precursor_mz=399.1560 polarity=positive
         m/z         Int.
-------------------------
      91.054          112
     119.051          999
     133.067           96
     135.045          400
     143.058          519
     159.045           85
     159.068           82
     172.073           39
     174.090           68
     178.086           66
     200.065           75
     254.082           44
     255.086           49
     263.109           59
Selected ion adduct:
[M+H]+
Q: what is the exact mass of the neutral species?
398.1478
Which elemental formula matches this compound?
C21H22N2O6
Precursor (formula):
C21H23N2O6+
Which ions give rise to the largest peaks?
135.045 C8H7O2+, 119.051 C8H7O+, 91.054 C7H7+
What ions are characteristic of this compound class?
91.054 = benzyl/tropylium
Best-matching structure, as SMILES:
NC(=O)c1ccccc1OCc1cccc(C(=O)N2CCOC(CC(=O)O)C2)c1
Instrument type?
Bruker timsTOF Pro 2
Energy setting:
40 eV
Collision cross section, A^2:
187.3
